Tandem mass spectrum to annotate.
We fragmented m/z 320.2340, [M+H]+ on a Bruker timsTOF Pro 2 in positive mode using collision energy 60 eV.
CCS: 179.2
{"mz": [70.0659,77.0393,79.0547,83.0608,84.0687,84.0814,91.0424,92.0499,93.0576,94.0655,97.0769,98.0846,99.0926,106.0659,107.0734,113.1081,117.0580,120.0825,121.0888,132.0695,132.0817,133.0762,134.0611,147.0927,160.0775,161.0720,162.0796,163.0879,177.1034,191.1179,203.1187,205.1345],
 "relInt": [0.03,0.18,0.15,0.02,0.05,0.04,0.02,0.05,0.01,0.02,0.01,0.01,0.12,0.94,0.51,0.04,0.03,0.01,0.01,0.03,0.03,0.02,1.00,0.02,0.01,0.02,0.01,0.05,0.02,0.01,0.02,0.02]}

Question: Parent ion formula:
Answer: C18H30N3O2+
Question: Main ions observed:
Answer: 134.0611 C8H8NO+; 107.0734 C7H9N+; 106.0659 C7H8N+
Question: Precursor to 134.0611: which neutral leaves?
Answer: C10H22N2O
Question: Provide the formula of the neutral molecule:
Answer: C18H29N3O2
Question: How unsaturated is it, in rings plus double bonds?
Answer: 6
Question: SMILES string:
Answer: Cc1ccc(CC(=O)N2CCN(CC(O)C(C)(C)C)CC2)cn1
